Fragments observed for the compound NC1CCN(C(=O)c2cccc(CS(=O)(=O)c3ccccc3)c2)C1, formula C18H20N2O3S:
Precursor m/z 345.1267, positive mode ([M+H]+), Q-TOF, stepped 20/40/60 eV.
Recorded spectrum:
peak(89.0392, 11)
peak(90.0468, 40)
peak(118.0421, 48)
peak(133.0291, 5)
peak(203.1188, 6)
peak(204.1260, 6)
peak(259.0429, 76)
peak(345.1277, 100)
Ion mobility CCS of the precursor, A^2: 181.1
